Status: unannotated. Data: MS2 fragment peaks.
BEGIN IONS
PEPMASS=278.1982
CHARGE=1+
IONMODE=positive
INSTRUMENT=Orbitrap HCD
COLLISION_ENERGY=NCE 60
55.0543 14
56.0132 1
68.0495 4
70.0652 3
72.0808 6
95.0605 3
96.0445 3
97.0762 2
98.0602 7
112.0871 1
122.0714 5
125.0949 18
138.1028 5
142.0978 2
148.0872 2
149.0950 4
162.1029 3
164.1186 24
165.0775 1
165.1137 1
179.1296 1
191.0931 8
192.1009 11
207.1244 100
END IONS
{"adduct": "[M+H]+", "neutral_mass": "277.1903", "formula": "C14H23N5O", "smiles": "CC(C)c1nnc2n1CC(NC(=O)N1CCCC1)CC2"}
